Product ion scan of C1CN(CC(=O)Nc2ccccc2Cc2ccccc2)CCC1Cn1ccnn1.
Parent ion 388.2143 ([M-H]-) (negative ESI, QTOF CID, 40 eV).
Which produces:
| m/z | rel. int. |
|---|---|
| 68.0254 | 4 |
| 180.0814 | 5 |
| 182.0973 | 100 |
| 222.0930 | 22 |
| 239.1188 | 8 |
| 291.1499 | 5 |
| 319.1811 | 13 |
| 388.2145 | 7 |
